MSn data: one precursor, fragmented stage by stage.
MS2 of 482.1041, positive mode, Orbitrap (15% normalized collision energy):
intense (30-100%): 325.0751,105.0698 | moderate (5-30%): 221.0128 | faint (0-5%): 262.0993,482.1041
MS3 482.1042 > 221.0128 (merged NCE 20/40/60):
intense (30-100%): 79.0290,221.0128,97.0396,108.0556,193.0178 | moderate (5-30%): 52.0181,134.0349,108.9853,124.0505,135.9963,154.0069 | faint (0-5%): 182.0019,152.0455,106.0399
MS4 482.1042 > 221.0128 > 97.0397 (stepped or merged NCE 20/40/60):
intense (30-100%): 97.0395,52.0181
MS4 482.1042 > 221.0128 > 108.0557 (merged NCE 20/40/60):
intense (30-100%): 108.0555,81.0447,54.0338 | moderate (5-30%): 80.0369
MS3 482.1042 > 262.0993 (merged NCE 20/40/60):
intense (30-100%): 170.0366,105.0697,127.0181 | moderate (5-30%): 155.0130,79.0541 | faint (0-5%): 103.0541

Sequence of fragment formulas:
C23H21ClN5O3S+ -(C15H16ClNO)-> C8H5N4O2S+
Precursor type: [M+H]+. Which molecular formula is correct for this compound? C23H20ClN5O3S. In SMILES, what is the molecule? c1c(NC(=O)CSc2nc3nccnc3c(=O)n2Cc2ccc(C)cc2)ccc(OC)c1Cl. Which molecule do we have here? N-(3-chloro-4-methoxyphenyl)-2-({3-[(4-methylphenyl)methyl]-4-oxo-3,4-dihydropteridin-2-yl}sulfanyl)acetamide.
